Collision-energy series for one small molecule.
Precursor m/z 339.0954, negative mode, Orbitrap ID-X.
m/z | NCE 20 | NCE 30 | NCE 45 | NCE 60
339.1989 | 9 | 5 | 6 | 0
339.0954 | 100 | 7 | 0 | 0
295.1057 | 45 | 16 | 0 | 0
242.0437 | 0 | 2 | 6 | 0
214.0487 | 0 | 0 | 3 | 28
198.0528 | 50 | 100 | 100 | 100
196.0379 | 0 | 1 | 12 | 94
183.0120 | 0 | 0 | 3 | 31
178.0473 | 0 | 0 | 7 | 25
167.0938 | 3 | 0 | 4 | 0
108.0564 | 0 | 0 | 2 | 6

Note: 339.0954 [C16H14F3N2O3-] is the top peak at low CE, replaced by 198.0528 [C10H7F3N-] once the energy is high.
Which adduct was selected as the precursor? [M-H]-. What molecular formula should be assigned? C16H15F3N2O3. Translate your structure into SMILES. Cn1c(C(=O)N2CCC(C(=O)O)C2)cc2cc(C(F)(F)F)ccc21.
